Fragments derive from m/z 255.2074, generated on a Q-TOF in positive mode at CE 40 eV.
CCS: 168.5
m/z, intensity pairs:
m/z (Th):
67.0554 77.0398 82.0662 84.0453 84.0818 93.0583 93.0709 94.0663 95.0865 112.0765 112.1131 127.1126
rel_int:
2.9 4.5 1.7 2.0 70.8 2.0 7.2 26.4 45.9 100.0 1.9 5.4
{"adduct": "[M+H]+", "formula": "C14H26N2O2", "smiles": "COC1(C)CC(NC(=O)C2CCNCC2)C1(C)C", "name": "N-(3-methoxy-2,2,3-trimethylcyclobutyl)piperidine-4-carboxamide"}
